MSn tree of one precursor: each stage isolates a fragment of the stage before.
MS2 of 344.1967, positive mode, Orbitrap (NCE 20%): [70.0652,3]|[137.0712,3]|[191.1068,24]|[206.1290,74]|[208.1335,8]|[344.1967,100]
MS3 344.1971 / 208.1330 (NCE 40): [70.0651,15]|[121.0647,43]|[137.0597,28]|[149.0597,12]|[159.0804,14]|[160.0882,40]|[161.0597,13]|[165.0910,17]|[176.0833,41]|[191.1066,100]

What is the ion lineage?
C19H26N3O3+, minus C7H8N2O gives C12H18NO2+
How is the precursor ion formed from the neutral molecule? [M+H]+. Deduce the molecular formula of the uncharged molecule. C19H25N3O3. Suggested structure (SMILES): COc1ccc(C2CCCN2Cc2n[nH]c3c2COCC3)c(OC)c1.
